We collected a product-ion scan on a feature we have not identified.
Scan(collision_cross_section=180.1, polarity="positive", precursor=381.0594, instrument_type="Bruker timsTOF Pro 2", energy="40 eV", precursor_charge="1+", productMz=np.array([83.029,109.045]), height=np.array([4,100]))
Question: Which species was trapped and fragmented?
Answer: [M+H]+
Question: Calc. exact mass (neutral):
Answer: 380.0510
Question: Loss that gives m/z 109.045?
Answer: C9H9ClN4O2S
Question: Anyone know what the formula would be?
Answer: C16H14ClFN4O2S
Question: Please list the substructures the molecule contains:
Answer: sulfonamide, benzene ring, aryl fluoride, aryl chloride
Question: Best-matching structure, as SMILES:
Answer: Cc1c(NS(=O)(=O)c2ccccc2Cl)nnn1Cc1ccccc1F
